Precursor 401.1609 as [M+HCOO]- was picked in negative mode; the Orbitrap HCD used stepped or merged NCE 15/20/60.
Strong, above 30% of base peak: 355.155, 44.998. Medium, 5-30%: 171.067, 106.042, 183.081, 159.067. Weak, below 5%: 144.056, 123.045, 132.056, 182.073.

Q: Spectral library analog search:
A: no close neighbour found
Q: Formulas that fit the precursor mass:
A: C12H26F2N6S2 (-0.4 ppm), C12H26FN4O5P (+0.6 ppm), C21H24O5 (+0.9 ppm), C22H20N4O (-2.8 ppm), C15H25N4O4P (+3.8 ppm); 30 CHNOPSFCl formulas within 5 ppm
Q: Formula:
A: C22H20N4O
Q: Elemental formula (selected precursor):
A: C23H21N4O3-
Q: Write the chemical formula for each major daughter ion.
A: 355.155 C22H19N4O-, 183.081 C13H11O-, 171.067 C9H7N4-, 159.067 C8H7N4-, 144.056 C8H6N3-
Q: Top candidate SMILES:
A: c1(Oc2ccc(CCNc3ncnc4ccc(N)cc34)cc2)ccccc1
